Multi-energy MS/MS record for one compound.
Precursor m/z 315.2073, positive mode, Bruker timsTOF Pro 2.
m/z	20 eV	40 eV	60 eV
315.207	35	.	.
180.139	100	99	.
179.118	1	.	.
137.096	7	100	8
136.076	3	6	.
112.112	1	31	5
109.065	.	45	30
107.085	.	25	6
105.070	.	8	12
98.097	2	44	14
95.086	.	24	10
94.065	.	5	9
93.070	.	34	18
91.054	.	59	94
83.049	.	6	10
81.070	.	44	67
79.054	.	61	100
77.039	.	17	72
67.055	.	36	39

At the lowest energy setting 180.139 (C11H18NO+) is the base peak; at the highest, 79.054 (C6H7+) is.
1. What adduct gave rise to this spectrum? [M+H]+
2. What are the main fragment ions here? 180.139 C11H18NO+, 137.096 C9H13O+, 112.112 C7H14N+, 109.065 C7H9O+, 107.085 C8H11+, 105.070 C8H9+, 98.097 C6H12N+, 95.086 C7H11+
3. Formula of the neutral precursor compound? C19H26N2O2
4. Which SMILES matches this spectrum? CC(CC(=O)Nc1ccccc1)NC1C2CCOC2C12CCC2
5. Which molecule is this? 3-({4-oxaspiro[bicyclo[3.2.0]heptane-6,1'-cyclobutan]-7-yl}amino)-N-phenylbutanamide
